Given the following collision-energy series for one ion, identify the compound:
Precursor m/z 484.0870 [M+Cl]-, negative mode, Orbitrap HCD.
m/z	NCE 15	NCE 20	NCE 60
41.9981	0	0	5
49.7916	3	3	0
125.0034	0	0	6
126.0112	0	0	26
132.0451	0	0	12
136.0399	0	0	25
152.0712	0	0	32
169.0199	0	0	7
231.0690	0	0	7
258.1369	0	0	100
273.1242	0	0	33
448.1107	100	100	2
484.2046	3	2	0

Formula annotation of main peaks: 448.1107 C21H23ClN3O4S-; 152.0712 C8H10NO2-; 136.0399 C7H6NO2-; 132.0451 C8H6NO-; 126.0112 C6H5ClN-. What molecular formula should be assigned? C21H24ClN3O4S. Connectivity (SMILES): CCC1CC(C(=O)Nc2ccc(C)c(S(=O)(=O)Nc3ccc(Cl)cc3)c2)CC(=O)N1.
